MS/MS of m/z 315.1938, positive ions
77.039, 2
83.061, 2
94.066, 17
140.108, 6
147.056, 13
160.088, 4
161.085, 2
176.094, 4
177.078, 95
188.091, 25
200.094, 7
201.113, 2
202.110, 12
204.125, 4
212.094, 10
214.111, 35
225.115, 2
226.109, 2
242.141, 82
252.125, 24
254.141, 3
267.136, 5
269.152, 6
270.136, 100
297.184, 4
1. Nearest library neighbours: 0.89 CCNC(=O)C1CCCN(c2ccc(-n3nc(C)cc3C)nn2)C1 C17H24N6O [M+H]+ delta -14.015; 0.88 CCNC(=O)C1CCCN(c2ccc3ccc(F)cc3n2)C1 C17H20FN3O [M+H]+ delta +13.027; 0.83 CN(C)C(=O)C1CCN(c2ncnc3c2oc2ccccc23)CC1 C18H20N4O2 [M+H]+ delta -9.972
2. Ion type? [M+H]+
3. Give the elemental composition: C16H22N6O
4. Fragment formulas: 270.136 C14H16N5O+, 252.125 C14H14N5+, 242.141 C13H16N5+, 214.111 C11H12N5+, 94.066 C6H8N+
5. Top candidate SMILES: CCNC(=O)C1CCCN(c2ccc(-n3ccc(C)n3)nn2)C1
6. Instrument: Bruker timsTOF Pro 2
7. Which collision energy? 40 eV
8. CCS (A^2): 179.1
